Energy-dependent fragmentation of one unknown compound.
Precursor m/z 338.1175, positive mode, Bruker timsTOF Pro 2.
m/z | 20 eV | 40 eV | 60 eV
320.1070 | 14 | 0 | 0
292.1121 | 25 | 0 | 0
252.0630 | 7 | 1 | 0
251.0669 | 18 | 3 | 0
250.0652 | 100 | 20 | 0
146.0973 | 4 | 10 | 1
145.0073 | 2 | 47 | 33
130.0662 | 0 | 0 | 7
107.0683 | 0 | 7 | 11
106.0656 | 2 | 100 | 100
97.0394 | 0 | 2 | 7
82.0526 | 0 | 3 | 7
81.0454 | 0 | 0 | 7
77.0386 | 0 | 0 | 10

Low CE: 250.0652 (C11H12N3O2S+) most intense. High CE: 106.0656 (C7H8N+) most intense.
Adduct: [M+H]+
Fragments: 320.1070 C15H18N3O3S+, 292.1121 C14H18N3O2S+, 250.0652 C11H12N3O2S+, 146.0973 C10H12N+, 145.0073 C4H5N2O2S+, 106.0656 C7H8N+, 77.0386 C6H5+
Formula: C15H19N3O4S
Smiles: CCC(Cc1ccc(NS(=O)(=O)c2cn[nH]c2C)cc1)C(=O)O
